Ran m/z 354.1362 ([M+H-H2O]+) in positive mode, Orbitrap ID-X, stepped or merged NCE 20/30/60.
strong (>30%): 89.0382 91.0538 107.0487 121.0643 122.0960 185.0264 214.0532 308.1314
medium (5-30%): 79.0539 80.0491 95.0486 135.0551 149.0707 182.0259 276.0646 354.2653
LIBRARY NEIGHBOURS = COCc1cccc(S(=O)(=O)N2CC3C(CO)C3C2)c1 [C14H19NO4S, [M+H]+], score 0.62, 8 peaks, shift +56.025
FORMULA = C17H25NO6S
DIAGNOSTIC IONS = 91.0538 = benzyl/tropylium
SMILES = O=S(=O)(c1cccc(COC)c1)N1CCC(O)(C(C)(C)C(=O)O)CC1
